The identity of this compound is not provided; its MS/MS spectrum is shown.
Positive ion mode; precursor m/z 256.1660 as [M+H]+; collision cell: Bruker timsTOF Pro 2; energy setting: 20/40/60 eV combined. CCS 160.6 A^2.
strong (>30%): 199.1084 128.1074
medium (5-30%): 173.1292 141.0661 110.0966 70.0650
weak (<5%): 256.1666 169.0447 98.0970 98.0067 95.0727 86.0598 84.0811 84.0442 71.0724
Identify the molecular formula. C12H21N3O3
What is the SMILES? CC1CN(CC(=O)NC(=O)NC2CC2)CC(C)O1
Substance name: 3-cyclopropyl-1-[2-(2,6-dimethylmorpholin-4-yl)acetyl]urea
